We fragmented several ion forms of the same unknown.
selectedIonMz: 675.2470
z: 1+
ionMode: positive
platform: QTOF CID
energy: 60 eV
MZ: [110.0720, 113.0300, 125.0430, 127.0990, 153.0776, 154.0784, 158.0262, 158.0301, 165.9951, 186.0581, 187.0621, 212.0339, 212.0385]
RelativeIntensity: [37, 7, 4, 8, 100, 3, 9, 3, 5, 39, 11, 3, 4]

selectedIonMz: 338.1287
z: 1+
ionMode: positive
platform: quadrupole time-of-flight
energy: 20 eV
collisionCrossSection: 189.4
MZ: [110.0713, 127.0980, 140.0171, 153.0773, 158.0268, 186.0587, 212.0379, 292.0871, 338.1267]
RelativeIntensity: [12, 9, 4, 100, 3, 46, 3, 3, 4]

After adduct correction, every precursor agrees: 337.1199 from 675.2470 as [2M+H]+, 337.1214 from 338.1287 as [M+H]+.
1. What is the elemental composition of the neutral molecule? C14H19N5O3S
2. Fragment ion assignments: from the [M+H]+ precursor, 186.0587 C8H12NO2S+; 153.0773 C6H9N4O+; 140.0171 C6H6NOS+; 127.0980 C5H11N4+; 110.0713 C5H8N3+
3. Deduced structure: O=C(OCC)c1sc(NC(=O)NCCCc2nc[nH]n2)cc1C
